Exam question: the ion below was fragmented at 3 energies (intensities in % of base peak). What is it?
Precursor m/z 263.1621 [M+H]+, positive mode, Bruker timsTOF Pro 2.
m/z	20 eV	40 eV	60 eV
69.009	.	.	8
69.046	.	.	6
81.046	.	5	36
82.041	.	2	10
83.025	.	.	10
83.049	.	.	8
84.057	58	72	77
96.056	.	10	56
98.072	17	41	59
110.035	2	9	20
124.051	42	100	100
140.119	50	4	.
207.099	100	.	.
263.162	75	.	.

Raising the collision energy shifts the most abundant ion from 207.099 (C8H11N6O+) to 124.051 (C5H6N3O+).
Main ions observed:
207.099 C8H11N6O+, 140.119 C7H14N3+, 124.051 C5H6N3O+, 110.035 C4H4N3O+, 98.072 C4H8N3+, 96.056 C4H6N3+, 84.057 C3H6N3+, 82.041 C3H4N3+
Which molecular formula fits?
C12H18N6O
Structural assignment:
N(C(=O)Nc1cnn(C(C)(C)C)c1)c1cc(C)n[nH]1
